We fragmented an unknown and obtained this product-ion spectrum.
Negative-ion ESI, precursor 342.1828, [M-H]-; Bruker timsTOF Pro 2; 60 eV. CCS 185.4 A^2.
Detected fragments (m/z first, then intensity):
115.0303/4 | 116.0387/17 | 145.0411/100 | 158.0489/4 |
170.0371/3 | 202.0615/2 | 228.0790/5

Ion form [M-H]-; neutral M computed as 342.1828 + 1.0073 = 343.1901.
Formula: C19H25N3O3, +1.4 ppm, RDBE 9 (one of 39 candidates at 10 ppm).
The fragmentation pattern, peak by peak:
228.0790 C12H10N3O2-, loss of C7H14O
170.0371 C9H4N3O-, loss of C10H20O2
145.0411 C8H5N2O-, loss of C11H19NO2
116.0387 C7H4N2-, loss of C12H20NO3
115.0303 C7H3N2-, loss of C12H21NO3
Fragment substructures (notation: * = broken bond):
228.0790 *CC(*)N(C)C(=O)c1n[nH]c2ccccc2c1=O
145.0411 *c1n[nH]c2ccccc2c1=O
This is N-(2,2-diethyl-3-methoxycyclobutyl)-N-methyl-4-oxo-1,4-dihydrocinnoline-3-carboxamide (C19H25N3O3): CCC1(CC)C(OC)CC1N(C)C(=O)c1n[nH]c2ccccc2c1=O
